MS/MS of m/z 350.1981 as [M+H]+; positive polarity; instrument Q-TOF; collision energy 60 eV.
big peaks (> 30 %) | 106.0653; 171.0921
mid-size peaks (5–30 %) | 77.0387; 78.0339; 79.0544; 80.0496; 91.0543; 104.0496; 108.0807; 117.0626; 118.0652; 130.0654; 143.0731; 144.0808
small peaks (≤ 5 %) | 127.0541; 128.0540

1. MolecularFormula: C20H23N5O
2. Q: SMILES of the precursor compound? c1cccc(-n2ccc(CCNC(=O)N(C)C(C)c3cccnc3)n2)c1
